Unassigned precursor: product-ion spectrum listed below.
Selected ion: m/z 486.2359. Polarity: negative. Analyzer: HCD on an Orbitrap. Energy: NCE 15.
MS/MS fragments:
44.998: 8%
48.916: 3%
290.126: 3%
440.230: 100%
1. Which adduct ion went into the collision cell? [M+HCOO]-
2. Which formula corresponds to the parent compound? C23H31N5O4
3. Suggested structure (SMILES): Cc1ccc(C(C)C)c(OCC(O)Cn2c(N3CCCC3)nc3c2c(=O)[nH]c(=O)n3C)c1
